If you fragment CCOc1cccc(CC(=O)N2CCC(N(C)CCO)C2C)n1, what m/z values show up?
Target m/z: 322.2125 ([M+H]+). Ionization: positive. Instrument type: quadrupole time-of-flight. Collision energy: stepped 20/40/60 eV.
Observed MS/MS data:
322.2133 100
164.0711 51
159.1495 41
136.0762 62
136.0395 16
108.0446 20
84.0807 42
80.0491 29
